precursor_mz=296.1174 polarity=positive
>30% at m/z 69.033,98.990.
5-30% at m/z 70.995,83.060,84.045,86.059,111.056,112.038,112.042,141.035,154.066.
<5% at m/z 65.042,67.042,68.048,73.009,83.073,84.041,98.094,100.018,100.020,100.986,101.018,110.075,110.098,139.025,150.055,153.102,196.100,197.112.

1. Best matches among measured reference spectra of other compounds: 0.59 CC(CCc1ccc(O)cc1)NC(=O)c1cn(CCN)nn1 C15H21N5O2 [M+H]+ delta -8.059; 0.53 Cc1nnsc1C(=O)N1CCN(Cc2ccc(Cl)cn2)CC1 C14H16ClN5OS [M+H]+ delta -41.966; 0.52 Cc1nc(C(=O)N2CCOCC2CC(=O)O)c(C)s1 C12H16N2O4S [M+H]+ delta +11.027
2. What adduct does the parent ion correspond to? [M+H]+
3. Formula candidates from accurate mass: C12H17N5O2S (-0.6 ppm), C7H18ClN9S (+2.3 ppm), C10H22N3O3PS (-6.2 ppm), C7H15ClFN9O (+9.9 ppm); 30 CHNOPSFCl formulas within 10 ppm
4. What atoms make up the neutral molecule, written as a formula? C12H17N5O2S
5. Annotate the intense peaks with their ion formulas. 111.056 C5H7N2O+; 86.059 C4H8NO+; 84.045 C4H6NO+; 83.060 C4H7N2+; 69.033 C4H5O+
6. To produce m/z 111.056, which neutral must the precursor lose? C7H11N3OS
7. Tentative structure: Cc1nnsc1C(=O)NCCCc1nc(C(C)C)no1
8. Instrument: Bruker timsTOF Pro 2
9. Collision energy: 40 eV
10. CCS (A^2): 168.5
